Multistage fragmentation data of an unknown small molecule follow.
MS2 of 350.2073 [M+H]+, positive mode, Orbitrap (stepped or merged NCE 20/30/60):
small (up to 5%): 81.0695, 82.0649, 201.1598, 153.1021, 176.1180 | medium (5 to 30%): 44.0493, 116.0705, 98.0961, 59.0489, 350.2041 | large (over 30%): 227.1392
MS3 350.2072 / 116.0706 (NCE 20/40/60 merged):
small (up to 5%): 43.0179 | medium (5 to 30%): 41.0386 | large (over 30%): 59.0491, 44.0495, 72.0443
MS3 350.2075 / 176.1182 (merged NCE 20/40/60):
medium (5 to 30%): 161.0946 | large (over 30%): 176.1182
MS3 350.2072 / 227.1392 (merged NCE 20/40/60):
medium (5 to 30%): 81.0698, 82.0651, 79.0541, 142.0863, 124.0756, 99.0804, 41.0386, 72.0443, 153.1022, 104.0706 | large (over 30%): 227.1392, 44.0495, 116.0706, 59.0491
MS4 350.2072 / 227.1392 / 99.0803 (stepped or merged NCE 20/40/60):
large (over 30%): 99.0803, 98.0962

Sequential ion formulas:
C18H28N3O4+, minus C13H18N2O2 gives C5H10NO2+
C18H28N3O4+, minus C7H9NO gives C11H19N2O3+
FORMULA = C18H27N3O4
SMILES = CCOCC(=O)NCC1CCN(C(=O)Nc2ccccc2OC)CC1
